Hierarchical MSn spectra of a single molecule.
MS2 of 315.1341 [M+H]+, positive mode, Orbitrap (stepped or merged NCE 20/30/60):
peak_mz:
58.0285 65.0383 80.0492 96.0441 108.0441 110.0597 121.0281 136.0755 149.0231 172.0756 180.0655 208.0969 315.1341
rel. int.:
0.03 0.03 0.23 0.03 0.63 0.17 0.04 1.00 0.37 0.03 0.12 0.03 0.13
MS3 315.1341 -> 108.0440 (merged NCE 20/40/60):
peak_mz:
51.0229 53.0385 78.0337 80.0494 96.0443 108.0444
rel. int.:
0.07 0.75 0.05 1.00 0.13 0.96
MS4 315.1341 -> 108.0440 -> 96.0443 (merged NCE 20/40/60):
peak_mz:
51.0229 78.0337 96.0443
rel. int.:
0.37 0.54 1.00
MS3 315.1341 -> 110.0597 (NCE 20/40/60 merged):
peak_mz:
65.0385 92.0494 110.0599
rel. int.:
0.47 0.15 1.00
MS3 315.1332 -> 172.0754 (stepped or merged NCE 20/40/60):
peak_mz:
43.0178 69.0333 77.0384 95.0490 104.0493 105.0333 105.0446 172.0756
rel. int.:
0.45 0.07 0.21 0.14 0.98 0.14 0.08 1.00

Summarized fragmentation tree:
C17H19N2O4+ -(C11H13NO3)-> C6H6NO+ -(C)-> C5H6NO+
C17H19N2O4+ -(C11H11NO3)-> C6H8NO+
Question: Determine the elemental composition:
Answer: C17H18N2O4
Question: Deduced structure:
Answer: CCOc1ncccc1CN(C)C(=O)c1ccc2c(c1)OCO2
Question: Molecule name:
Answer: N-[(2-ETHOXYPYRIDIN-3-YL)METHYL]-N-METHYL-2H-1,3-BENZODIOXOLE-5-CARBOXAMIDE
